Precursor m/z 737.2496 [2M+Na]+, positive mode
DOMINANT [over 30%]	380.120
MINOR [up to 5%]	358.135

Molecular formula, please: C16H18F3N3O3
Instrument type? Bruker timsTOF Pro 2
CE: 40 eV
Collision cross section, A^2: 258.3
